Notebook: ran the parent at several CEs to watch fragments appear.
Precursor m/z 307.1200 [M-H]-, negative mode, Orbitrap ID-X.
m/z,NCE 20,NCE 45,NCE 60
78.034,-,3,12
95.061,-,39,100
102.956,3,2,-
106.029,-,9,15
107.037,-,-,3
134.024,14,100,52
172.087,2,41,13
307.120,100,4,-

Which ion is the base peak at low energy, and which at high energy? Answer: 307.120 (C17H15N4O2-) and 95.061 (C5H7N2-), respectively.
formula	C17H16N4O2
name	6-(3,5-DIMETHYL-1H-PYRAZOL-1-YL)-N-(4-HYDROXYPHENYL)PYRIDINE-3-CARBOXAMIDE
smiles	Cc1cc(C)n(-c2ccc(C(=O)Nc3ccc(O)cc3)cn2)n1
